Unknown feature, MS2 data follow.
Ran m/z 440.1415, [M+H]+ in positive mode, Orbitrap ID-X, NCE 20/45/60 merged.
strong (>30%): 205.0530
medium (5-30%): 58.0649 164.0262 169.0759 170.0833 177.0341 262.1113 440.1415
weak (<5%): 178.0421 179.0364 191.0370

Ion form [M+H]+; neutral M computed as 440.1415 - 1.0073 = 439.1342.
Of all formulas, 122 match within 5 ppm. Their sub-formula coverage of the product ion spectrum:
C23H19F2N3O4 -0.3 ppm, 100%
C13H17F4N9O4 +0.6 ppm, 100%
C21H22ClN7S -0.8 ppm, 100%
C23H23Cl2N5 +2.7 ppm, 100%
Parsimony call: C23H23Cl2N5 (+2.7 ppm, RDBE 14) beats C23H19F2N3O4, which covers the fragments equally but needs more heteroatom kinds.
Major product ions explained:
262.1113 C14H17ClN3+, loss of C9H7ClN2
205.0530 C11H10ClN2+, loss of C12H14ClN3
191.0370 C10H8ClN2+, loss of C13H16ClN3
170.0833 C11H10N2+, loss of C12H14Cl2N3
169.0759 C11H9N2+, loss of C12H15Cl2N3
164.0262 C9H7ClN+, loss of C14H17ClN4
58.0649 C3H8N+, loss of C20H16Cl2N4
The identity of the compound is CN(CCNc1ccnc2cc(Cl)ccc12)CCNc1ccnc2cc(Cl)ccc12, formula C23H23Cl2N5.
